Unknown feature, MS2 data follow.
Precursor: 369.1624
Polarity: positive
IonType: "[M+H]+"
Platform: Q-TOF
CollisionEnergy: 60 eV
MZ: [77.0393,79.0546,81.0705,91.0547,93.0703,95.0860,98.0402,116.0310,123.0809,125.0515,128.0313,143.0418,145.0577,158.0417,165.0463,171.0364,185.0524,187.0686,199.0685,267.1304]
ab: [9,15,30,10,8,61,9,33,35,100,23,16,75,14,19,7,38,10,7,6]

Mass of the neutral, [M+H]+ basis: 369.1624 - 1.0073 = 368.1551 Da
Only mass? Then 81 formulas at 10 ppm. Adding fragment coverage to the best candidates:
C11H22F2N8O2S -0.9 ppm, 95%
C18H22F2N2O4 +1.0 ppm, 98%
C16H24F4N2OS +1.6 ppm, 94%
Fragment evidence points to C18H22F2N2O4; deviation +1.0 ppm, 8 rings plus double bonds.
Going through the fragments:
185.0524 C8H7F2N2O+, loss of C10H16O3
145.0577 C6H7F2N2+, loss of C12H16O4
125.0515 C6H6FN2+, loss of C12H17FO4
123.0809 C8H11O+, loss of C10H12F2N2O3
95.0860 C7H11+, loss of C11H12F2N2O4
We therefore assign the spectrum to CC(=O)Nc1cc(NC(=O)CC2(CC(=O)O)CCCCC2)c(F)cc1F, a compound of formula C18H22F2N2O4.
